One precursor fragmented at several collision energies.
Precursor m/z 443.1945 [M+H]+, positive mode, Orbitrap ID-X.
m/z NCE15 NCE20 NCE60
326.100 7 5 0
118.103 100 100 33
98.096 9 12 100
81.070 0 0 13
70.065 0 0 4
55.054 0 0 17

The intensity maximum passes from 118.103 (C6H13FN+) at low energy to 98.096 (C6H12N+) at high energy.
- Top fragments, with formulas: 118.103 C6H13FN+; 98.096 C6H12N+; 81.070 C6H9+; 55.054 C4H7+
- Composition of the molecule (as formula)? C25H25F3N2O2
- Report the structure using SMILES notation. CC1Cc2c([nH]c3ccccc23)C(c2c(F)cc(C=CC(=O)O)cc2F)N1CC(C)(C)F
